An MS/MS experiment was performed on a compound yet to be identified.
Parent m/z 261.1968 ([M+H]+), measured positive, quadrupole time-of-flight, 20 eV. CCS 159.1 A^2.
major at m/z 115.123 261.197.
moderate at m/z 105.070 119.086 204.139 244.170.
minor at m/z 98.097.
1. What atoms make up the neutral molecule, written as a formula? C16H24N2O
2. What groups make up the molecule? amide, secondary amine, benzene ring, piperazine
3. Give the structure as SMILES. Cc1ccccc1CCC(=O)N1CC(C)NC(C)C1
